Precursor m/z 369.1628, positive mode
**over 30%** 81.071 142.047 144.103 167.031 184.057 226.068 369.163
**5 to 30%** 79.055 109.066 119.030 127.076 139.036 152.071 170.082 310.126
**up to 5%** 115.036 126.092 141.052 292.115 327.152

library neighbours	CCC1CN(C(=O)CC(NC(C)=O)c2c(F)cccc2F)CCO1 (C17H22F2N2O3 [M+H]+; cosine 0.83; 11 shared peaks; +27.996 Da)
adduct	[M+H]+
formula	C18H22F2N2O4
rdbe	8
groups	carboxylic acid; amide; benzene ring; aryl fluoride
smiles	CC(=O)NC(CC(=O)NC1CCC(C(=O)O)CC1)c1ccc(F)cc1F
instrument	Bruker timsTOF Pro 2
collision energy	stepped 20/40/60 eV
ccs	188.1
